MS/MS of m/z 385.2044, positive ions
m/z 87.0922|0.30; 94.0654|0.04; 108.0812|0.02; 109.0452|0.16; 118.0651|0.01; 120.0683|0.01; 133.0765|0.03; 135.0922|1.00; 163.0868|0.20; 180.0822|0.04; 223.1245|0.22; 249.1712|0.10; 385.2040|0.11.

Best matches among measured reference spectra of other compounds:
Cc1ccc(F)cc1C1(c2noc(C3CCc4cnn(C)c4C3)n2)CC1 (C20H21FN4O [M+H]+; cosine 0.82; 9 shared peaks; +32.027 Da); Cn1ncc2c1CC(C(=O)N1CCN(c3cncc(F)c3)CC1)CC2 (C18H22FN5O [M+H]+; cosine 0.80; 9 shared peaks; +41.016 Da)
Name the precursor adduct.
[M+H]+
Formulas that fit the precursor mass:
C13H27ClF2N8O (+1.8 ppm), C21H25FN4O2 (+2.5 ppm), C18H35ClFO3P (-6.5 ppm), C16H34ClN2O4P (+6.9 ppm), C15H30ClFN4O4 (+8.2 ppm); 69 CHNOPSFCl formulas within 10 ppm
Proposed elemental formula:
C21H25FN4O2
Precursor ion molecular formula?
C21H26FN4O2+
Write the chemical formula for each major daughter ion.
249.1712 C13H21N4O+, 223.1245 C12H16FN2O+, 180.0822 C10H11FNO+, 163.0868 C9H11N2O+, 135.0922 C8H11N2+, 109.0452 C7H6F+, 94.0654 C6H8N+, 87.0922 C4H11N2+
Ring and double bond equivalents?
11
Q: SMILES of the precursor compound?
Cn1ncc2c1CC(C(=O)N1CCN(C(=O)Cc3ccccc3F)CC1)CC2
Which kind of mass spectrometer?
Bruker timsTOF Pro 2
Energy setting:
40 eV
CCS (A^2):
181.7
